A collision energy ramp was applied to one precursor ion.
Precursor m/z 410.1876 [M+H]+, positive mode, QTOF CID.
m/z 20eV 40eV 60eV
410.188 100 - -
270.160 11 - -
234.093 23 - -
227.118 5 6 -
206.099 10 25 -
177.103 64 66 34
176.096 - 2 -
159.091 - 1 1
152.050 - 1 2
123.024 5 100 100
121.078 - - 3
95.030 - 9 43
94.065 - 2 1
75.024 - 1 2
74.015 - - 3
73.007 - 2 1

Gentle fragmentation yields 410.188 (C23H25FN3O3+) as the main ion, while stronger fragmentation makes 123.024 (C7H4FO+) the main ion.
Propose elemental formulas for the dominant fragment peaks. 270.160 C16H20N3O+, 234.093 C13H13FNO2+, 206.099 C12H13FNO+, 177.103 C10H13N2O+, 123.024 C7H4FO+, 95.030 C6H4F+
Give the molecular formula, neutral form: C23H24FN3O3
Identify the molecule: 1-(4-fluorobenzoyl)-N-[4-(2-oxopyrrolidin-1-yl)phenyl]piperidine-4-carboxamide
Give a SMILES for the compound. O=C(Nc1ccc(N2CCCC2=O)cc1)C1CCN(C(=O)c2ccc(F)cc2)CC1
